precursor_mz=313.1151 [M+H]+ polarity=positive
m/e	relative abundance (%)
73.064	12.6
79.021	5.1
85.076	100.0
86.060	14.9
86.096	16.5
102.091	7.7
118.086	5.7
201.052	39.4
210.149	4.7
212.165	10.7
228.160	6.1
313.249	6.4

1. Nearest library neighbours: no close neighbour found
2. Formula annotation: C15H15F3N2O2
3. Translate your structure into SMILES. C1(C(F)(F)F)Oc2ccccc2CC1C(=O)NCCCC#N
4. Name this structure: rac-(2R,3R)-N-(3-cyanopropyl)-2-(trifluoromethyl)-3,4-dihydro-2H-1-benzopyran-3-carboxamide
5. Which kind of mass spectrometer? Orbitrap ID-X
6. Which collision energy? 30% (normalized)
